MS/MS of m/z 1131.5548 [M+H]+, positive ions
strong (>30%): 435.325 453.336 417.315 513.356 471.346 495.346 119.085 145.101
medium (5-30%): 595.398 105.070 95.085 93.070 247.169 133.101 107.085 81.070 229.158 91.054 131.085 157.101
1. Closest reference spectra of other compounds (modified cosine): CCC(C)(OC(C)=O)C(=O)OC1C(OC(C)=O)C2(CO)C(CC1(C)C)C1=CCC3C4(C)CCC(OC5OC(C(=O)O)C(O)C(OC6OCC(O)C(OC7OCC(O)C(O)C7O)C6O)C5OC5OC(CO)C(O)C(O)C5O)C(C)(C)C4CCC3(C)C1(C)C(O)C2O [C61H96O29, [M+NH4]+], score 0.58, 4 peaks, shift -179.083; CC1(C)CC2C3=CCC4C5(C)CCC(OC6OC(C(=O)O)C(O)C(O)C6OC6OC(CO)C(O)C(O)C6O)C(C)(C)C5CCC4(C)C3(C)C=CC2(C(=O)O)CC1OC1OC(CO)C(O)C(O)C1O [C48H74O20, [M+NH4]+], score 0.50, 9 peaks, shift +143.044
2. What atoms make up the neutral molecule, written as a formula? C55H86O24
3. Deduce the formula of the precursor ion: C55H87O24+
4. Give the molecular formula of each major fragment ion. 595.398 C37H55O6+; 513.356 C32H49O5+; 495.346 C32H47O4+; 471.346 C30H47O4+; 133.101 C10H13+; 119.085 C9H11+; 107.085 C8H11+; 105.070 C8H9+
5. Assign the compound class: Lipids and lipid-like molecules > Prenol lipids > Terpene glycosides
6. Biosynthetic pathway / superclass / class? Terpenoids > Triterpenoids
7. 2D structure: CC=C(C)C(=O)OC1C(O)C2(COC(C)=O)C(O)CC3(C)C(=CCC4C5(C)CCC(OC6OC(C(=O)O)C(OC7OC(CO)C(O)C(O)C7O)C(O)C6OC6OC(CO)C(O)C(O)C6O)C(C)(CO)C5CCC43C)C2CC1(C)C
8. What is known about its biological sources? Aesculus chinensis, Aesculus hippocastanum
9. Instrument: Orbitrap ID-X, MSn scans merged into one pseudo-MS2
10. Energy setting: stepped or merged NCE 15/20/40/60
